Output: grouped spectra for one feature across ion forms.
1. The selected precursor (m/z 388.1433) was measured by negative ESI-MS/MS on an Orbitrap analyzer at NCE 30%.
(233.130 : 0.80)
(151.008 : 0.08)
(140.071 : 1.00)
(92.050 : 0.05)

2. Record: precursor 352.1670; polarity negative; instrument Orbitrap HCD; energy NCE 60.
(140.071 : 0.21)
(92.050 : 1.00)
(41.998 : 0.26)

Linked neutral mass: 353.1739 from 388.1433 as [M+Cl]-, 353.1743 from 352.1670 as [M-H]-
Formula	C20H23N3O3
Fragments	from the [M+Cl]- precursor, 233.130 C13H17N2O2-; 140.071 C7H10NO2-; 92.050 C6H6N-
Smiles	N(C(=O)NC1CCCC(OC(=O)Nc2ccccc2)C1)c1ccccc1
